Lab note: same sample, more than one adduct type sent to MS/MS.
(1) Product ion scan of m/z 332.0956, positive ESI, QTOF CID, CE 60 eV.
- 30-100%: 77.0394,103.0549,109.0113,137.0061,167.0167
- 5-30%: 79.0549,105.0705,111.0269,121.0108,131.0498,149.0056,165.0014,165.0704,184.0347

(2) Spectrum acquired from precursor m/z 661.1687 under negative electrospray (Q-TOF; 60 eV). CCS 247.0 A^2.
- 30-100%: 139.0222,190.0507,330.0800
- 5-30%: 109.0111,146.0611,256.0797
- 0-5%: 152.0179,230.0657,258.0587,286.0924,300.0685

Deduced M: 331.0883 from 332.0956 as [M+H]+; 331.0880 from 661.1687 as [2M-H]-.
Q: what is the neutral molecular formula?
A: C17H17NO4S
Q: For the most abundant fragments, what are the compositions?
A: from the [2M-H]- precursor, 330.0800 C17H16NO4S-, 256.0797 C15H14NOS-, 190.0507 C10H8NO3-, 139.0222 C7H7OS-, 109.0111 C6H5S-
Q: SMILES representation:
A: O=C(O)c1cccc(CCNC(=O)c2cc3c(s2)CCOC3)c1
